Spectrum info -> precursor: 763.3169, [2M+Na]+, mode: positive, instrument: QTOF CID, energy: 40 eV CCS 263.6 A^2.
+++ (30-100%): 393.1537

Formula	C19H22N4O4
Precursor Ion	C38H44N8NaO8+
